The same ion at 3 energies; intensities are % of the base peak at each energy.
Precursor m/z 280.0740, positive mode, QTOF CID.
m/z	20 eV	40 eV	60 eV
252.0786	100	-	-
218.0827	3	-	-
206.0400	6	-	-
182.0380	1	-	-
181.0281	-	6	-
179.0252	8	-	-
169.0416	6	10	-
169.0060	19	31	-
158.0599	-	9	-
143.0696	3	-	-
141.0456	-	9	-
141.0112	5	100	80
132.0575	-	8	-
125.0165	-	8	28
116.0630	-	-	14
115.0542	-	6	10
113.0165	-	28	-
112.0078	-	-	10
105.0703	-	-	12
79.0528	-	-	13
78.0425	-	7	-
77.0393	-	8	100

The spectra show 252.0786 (C13H15ClNO2+) as the strongest signal at low energy, with 77.0393 (C6H5+) taking its place at high energy.
1. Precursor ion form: [M+H-NH3]+
2. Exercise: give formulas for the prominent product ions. 252.0786 C13H15ClNO2+, 169.0416 C9H10ClO+, 169.0060 C8H6ClO2+, 141.0112 C7H6ClO+, 125.0165 C7H6Cl+, 116.0630 C9H8+, 115.0542 C9H7+, 113.0165 C6H6Cl+
3. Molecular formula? C14H17ClN2O3
4. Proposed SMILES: CCOc1c(Cl)cccc1CC(=O)NC1(C(N)=O)CC1
